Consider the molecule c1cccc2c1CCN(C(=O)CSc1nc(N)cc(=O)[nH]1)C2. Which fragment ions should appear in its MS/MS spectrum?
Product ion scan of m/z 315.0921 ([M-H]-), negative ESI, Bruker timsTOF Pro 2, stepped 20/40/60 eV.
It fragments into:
mz = [65.999, 72.976, 108.021, 110.036, 114.997, 142.008, 154.008, 155.015, 182.003, 241.110, 315.093]
intensity = [12, 8, 10, 12, 7, 19, 17, 20, 100, 8, 51]
assignment = ["", "C2HOS-", "C4H2N3O-", "C4H4N3O-", "", "C4H4N3OS-", "C5H4N3OS-", "", "C6H4N3O2S-", "", "C15H15N4O2S-"]
CCS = 173.8
